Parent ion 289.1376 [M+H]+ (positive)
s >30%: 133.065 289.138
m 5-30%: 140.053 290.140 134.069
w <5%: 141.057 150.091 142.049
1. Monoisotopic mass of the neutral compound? 288.1296
2. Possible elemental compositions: C16H20N2OS (+2.4 ppm), C12H20N2O6 (-6.3 ppm), C17H21O2P (+8.4 ppm), C8H19ClF2N6O (+9.1 ppm), C13H24N2OS2 (-9.3 ppm); 29 CHNOPSFCl formulas within 10 ppm
3. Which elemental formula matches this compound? C16H20N2OS
4. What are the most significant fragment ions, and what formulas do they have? 140.053 C7H10NS+; 133.065 C9H9O+
5. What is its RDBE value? 8
6. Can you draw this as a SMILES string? CCc1ccc(C(=O)NCCc2sc(C)nc2C)cc1
7. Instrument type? Bruker timsTOF Pro 2
8. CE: 20 eV
9. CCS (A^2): 170.0
